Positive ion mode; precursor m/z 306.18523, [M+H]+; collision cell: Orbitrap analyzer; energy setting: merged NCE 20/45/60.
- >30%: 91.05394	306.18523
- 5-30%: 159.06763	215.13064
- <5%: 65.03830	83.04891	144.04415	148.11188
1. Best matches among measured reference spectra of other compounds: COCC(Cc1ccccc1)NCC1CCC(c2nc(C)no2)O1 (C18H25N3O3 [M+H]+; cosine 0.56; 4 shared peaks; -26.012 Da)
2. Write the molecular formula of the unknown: C21H23NO
3. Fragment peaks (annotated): 215.13064 C14H17NO+; 159.06763 C10H9NO+; 91.05394 C7H7+
4. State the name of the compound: 3-(benzylanilino)-5,5-dimethyl-2-cyclohexen-1-one
5. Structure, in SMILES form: CC1(C)CC(=O)C=C(N(Cc2ccccc2)c2ccccc2)C1
